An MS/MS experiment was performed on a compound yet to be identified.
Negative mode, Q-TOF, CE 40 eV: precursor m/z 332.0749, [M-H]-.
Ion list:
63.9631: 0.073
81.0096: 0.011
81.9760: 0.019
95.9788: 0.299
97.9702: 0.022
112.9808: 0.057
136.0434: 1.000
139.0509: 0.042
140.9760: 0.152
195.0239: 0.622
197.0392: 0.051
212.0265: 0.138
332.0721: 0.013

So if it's [M-H]-, the molecule itself is 332.0749 + 1.0073 = 333.0822 Da.
Candidates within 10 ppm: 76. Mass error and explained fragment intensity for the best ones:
C10H13F2N7O2S +0.7 ppm, 100%
C11H17FN5O2PS -0.9 ppm, 94%
C12H19N3O4S2 +1.4 ppm, 100%
C10H21FNO6PS +3.2 ppm, 93%
Candidate C12H19N3O4S2 preferred (+1.4 ppm, RDBE 5); candidates such as C10H13F2N7O2S achieve the same coverage only with more heteroatom kinds.
Peak-by-peak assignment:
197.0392 C8H9N2O2S-, loss of C4H9NO2S
195.0239 C8H7N2O2S-, loss of C4H11NO2S
136.0434 C4H10NO2S-, loss of C8H8N2O2S
95.9788 C3N2S-, loss of C9H18NO4S
63.9631 O2S-, loss of C12H18N3O2S
Everything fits (2R)-N-[5-(tert-butylsulfamoyl)-1,3-thiazol-2-yl]oxolane-2-carboxamide, C12H19N3O4S2, SMILES CC(C)(C)NS(=O)(=O)c1cnc(NC(=O)C2CCCO2)s1.
The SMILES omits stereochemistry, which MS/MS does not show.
